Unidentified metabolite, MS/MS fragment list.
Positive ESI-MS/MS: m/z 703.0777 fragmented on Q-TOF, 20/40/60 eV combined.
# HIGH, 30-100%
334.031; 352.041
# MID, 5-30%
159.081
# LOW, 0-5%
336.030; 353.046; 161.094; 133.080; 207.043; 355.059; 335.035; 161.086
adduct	[2M+H]+
precursor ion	C28H27N6O8S4+
formula	C14H13N3O4S2
groups	carboxylic acid; aniline nitrogen; nitrile; sulfonamide; benzene ring; thiophene
smiles	CN(C)c1ccc(C#N)c(NS(=O)(=O)c2cc(C(=O)O)cs2)c1
name	5-{[2-cyano-5-(dimethylamino)phenyl]sulfamoyl}thiophene-3-carboxylic acid
